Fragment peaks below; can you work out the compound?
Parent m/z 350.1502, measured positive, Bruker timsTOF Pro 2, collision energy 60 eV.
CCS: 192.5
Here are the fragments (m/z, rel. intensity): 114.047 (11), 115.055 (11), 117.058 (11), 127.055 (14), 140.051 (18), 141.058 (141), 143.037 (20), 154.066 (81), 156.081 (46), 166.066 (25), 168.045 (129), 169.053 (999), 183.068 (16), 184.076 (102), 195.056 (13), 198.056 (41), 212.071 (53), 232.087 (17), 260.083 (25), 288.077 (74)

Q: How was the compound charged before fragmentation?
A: [M+H]+
Q: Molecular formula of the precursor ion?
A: C20H20N3O3+
Q: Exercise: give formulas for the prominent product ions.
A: 288.077 C17H10N3O2+, 212.071 C13H10NO2+, 184.076 C12H10NO+, 169.053 C11H7NO+, 168.045 C11H6NO+, 156.081 C11H10N+, 154.066 C11H8N+, 141.058 C10H7N+
Q: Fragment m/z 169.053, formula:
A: C11H7NO+
Q: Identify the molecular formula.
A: C20H19N3O3
Q: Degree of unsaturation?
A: 13
Q: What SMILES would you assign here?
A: CCOc1ncccc1NC(=O)c1ccc(OC)c(-c2ccccn2)c1
